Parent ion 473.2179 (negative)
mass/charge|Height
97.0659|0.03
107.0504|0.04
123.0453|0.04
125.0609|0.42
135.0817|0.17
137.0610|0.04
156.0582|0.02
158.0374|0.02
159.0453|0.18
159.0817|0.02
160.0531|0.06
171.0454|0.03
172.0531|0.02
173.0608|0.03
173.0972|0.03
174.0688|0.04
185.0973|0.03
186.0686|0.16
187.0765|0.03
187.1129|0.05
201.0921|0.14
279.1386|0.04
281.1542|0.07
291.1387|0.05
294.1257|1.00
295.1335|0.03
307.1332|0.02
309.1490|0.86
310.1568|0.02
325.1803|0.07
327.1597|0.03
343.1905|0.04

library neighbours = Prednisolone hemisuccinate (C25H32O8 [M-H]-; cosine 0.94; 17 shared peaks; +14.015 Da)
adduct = [M-H]-
formula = C26H34O8
fragments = 325.1803 C21H25O3-, 309.1490 C20H21O3-, 294.1257 C19H18O3-, 201.0921 C13H13O2-, 186.0686 C12H10O2-, 159.0453 C10H7O2-, 135.0817 C9H11O-, 125.0609 C7H9O2-
class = Pregnane steroids
groups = carboxylic acid, ester, ketone, alcohol, steroid-type tetracycle
smiles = CC1CC2C(C(O)CC3(C)C2CCC3(O)C(=O)COC(=O)CCC(=O)O)C2(C)C=CC(=O)C=C12
name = Methylprednisolone hemisuccinate
instrument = Orbitrap ID-X
collision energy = NCE 60%
